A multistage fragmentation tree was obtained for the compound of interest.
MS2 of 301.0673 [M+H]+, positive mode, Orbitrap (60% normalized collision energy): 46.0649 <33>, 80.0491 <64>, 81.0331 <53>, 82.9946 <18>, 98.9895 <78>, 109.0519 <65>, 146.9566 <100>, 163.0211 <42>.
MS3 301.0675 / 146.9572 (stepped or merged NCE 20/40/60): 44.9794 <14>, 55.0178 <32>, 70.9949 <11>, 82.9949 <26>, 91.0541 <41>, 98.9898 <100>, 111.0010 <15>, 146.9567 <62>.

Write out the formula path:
C12H17N2O3S2+, minus C8H14N2O gives C4H3O2S2+
{"formula": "C12H16N2O3S2", "smiles": "CN(C)C(CNS(=O)(=O)c1cccs1)c1ccco1"}
